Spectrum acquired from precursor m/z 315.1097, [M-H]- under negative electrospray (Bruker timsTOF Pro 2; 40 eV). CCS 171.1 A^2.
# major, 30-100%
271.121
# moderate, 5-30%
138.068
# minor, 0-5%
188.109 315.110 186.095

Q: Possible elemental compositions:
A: C15H16N4O4 (-0.6 ppm), C12H17FN4O5 (-4.2 ppm), C18H18ClFN2 (+8.6 ppm), C11H22ClFN2O5 (-10.0 ppm); 51 CHNOPSFCl formulas within 10 ppm
Q: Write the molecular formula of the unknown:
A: C15H16N4O4
Q: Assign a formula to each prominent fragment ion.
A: 271.121 C14H15N4O2-; 188.109 C12H14NO-; 138.068 C6H8N3O-
Q: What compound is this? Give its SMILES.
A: C1CCC(c2nc(=O)[nH][nH]2)CN1C(=O)c1cccc(C(=O)O)c1
Q: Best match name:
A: 3-[3-(5-oxo-2,5-dihydro-1H-1,2,4-triazol-3-yl)piperidine-1-carbonyl]benzoic acid
